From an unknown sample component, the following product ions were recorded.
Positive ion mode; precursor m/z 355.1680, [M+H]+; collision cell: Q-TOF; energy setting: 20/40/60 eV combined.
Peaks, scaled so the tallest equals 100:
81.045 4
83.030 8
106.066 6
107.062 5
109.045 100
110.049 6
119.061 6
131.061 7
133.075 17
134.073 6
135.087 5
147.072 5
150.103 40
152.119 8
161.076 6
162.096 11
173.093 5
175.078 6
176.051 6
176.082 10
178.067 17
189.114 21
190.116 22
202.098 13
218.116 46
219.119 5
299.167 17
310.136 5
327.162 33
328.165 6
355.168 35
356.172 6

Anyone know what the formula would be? C18H19FN6O. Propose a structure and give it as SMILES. O=C(c1cn(Cc2cccc(F)c2)nn1)N1CCCC(c2ccn[nH]2)C1.
